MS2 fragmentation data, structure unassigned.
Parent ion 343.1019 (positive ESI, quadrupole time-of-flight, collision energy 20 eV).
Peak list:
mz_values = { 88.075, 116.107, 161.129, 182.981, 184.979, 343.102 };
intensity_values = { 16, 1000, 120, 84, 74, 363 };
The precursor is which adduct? [M+H]+
What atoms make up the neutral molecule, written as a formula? C15H23BrN2O2
Predicted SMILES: CCCN(CCO)CC(=O)NC(C)c1ccc(Br)cc1
Putative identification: N-[1-(4-bromophenyl)ethyl]-2-[(2-hydroxyethyl)(propyl)amino]acetamide
